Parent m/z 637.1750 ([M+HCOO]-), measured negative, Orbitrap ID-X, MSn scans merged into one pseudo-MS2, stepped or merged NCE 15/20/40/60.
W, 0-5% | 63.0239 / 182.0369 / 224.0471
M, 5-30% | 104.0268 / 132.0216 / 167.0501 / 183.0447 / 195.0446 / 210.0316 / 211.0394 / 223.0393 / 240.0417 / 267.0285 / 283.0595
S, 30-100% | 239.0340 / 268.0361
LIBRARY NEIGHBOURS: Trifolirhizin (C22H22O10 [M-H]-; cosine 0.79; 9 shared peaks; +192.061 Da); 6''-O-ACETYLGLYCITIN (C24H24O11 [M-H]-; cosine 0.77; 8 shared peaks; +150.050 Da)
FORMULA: C28H32O14
FRAGMENTS: 268.0361 C15H8O5-; 267.0285 C15H7O5-; 239.0340 C14H7O4-
RDBE: 13
CLASS: Isoflavonoids / Isoflavonoid O-glycosides
SMILES: COc1ccc(-c2coc3cc(OC4OC(COC5OC(C)C(O)C(O)C5O)C(O)C(O)C4O)cc(O)c3c2=O)cc1
